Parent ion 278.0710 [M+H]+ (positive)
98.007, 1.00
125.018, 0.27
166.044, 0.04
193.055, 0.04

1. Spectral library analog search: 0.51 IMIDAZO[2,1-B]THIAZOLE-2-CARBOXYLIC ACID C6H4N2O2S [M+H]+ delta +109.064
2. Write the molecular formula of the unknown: C11H11N5O2S
3. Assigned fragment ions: 98.007 C4H4NS+
4. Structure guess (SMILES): Cn1c(=O)c2c(ncn2Cc2nccs2)n(C)c1=O
5. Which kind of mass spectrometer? Bruker timsTOF Pro 2
6. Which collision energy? 40 eV
7. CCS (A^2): 157.0
